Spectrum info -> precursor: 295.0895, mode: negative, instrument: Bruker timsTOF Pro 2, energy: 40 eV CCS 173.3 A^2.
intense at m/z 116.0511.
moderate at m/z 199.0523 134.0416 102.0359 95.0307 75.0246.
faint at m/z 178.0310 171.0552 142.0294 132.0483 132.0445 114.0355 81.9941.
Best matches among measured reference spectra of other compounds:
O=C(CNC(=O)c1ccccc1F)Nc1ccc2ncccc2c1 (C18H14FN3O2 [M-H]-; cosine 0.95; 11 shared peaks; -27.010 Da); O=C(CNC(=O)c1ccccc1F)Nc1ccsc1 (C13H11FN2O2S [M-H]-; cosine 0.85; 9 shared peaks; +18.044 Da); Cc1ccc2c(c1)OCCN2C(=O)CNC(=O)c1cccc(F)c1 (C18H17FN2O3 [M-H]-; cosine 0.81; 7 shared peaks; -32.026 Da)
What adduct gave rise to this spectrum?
[M-H]-
Molecular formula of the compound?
C17H13FN2O2
Equivalents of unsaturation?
12
Structure, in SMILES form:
C#Cc1cccc(NC(=O)CNC(=O)c2ccccc2F)c1
